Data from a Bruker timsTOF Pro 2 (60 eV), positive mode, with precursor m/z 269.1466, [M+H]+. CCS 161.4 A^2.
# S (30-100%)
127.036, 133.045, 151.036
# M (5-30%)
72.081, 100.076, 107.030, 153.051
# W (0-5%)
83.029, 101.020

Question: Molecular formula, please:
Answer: C14H18F2N2O
Question: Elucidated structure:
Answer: CC(C)(CNC1CCc2c(F)cc(F)cc21)C(N)=O
Question: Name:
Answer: 3-[(4,6-difluoro-2,3-dihydro-1H-inden-1-yl)amino]-2,2-dimethylpropanamide
